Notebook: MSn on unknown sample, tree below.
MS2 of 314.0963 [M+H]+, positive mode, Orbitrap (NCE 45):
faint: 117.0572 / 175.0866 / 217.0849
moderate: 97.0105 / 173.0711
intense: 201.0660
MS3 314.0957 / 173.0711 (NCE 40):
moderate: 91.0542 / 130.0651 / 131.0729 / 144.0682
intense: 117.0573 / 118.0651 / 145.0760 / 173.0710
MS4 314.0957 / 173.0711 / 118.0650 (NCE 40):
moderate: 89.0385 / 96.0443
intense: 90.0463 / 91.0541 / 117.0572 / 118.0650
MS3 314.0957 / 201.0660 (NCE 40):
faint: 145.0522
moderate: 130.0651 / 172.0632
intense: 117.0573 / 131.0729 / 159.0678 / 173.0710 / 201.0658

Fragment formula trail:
C16H16N3O2S+, minus C6H7NOS gives C10H9N2O+, minus C2HNO gives C8H8N+
C16H16N3O2S+, minus C5H7NS gives C11H9N2O2+
1. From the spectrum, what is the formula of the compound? C16H15N3O2S
2. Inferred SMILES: O=C(NCc1ccnc(-c2ccco2)c1)NCc1cccs1
